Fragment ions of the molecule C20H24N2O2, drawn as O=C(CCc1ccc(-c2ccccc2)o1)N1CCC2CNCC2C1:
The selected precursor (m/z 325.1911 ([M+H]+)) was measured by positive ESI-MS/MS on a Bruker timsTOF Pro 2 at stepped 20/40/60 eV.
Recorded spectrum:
- low (0-5%): 127.055 77.039 98.097 82.065 307.181 171.081 81.070
- mid (5-30%): 110.097 128.062 105.034 125.108 129.070 94.065 96.081
- high (30-100%): 325.192 157.065 127.124
